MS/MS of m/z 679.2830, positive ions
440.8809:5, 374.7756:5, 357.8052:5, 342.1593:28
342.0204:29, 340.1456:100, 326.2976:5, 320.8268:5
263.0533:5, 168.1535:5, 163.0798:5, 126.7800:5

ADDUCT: [2M+H]+
FORMULA: C19H18FN3O2
FRAGMENTS: 340.1456 C19H19FN3O2+
INSTRUMENT: Bruker timsTOF Pro 2
COLLISION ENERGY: 40 eV
CCS: 239.6
